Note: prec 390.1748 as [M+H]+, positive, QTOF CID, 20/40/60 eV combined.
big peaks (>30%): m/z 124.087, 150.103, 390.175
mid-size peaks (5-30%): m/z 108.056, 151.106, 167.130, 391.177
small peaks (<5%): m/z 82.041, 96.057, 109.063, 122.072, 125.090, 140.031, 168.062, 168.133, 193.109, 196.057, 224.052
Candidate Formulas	C19H21F2N5O2 (+3.1 ppm), C11H26ClF2N9S (-3.4 ppm), C16H34Cl2NO3P (+5.6 ppm), C14H28FNO10 (-5.7 ppm), C12H27N3O11 (+7.6 ppm); 89 CHNOPSFCl formulas within 10 ppm
Formula	C19H21F2N5O2
Smiles	CC(NC(=O)C1CCN(c2ccc(F)c(F)c2)C1=O)c1nnc2n1CCCC2
